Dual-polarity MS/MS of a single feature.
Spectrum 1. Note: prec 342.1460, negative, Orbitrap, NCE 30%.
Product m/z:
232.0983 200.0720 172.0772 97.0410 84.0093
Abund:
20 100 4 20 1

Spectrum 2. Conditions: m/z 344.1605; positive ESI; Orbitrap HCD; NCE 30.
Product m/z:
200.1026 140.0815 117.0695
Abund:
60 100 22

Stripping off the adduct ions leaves 343.1533 from 342.1460 as [M-H]-, 343.1532 from 344.1605 as [M+H]+.
1. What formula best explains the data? C18H21N3O4
2. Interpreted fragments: from the [M+H]+ precursor, 200.1026 C8H14N3O3+, 140.0815 C6H10N3O+, 117.0695 C9H9+
3. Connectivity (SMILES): COC(=O)C(Cc1c[nH]n(C)c1=O)NC(=O)C1Cc2ccccc2C1
